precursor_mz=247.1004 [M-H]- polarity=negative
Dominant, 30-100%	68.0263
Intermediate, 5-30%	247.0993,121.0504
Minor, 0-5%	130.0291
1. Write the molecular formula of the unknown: C12H13FN4O
2. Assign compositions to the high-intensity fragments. 121.0504 C5H5N4-, 68.0263 C2H2N3-
3. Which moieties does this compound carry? amide, benzene ring, aryl fluoride
4. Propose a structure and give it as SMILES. CC(C(=O)NCc1ccccc1F)n1cncn1
5. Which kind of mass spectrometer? Bruker timsTOF Pro 2
6. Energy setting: 20/40/60 eV combined
7. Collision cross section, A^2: 155.1
